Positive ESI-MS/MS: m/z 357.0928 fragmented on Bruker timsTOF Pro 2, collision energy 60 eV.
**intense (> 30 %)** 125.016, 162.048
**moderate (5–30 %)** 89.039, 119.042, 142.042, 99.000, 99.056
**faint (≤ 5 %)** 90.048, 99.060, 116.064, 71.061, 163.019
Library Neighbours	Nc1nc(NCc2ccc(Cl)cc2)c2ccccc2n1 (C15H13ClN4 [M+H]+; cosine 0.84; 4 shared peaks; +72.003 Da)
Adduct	[M+H]+
Neutral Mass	356.0852
Formula	C15H15ClF2N4O2
Precursor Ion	C15H16ClF2N4O2+
Fragments	142.042 C7H9ClN+, 89.039 C7H5+
Smiles	O=C(Cc1cccc(Cl)c1)N1CCn2c(nn(CC(F)F)c2=O)C1
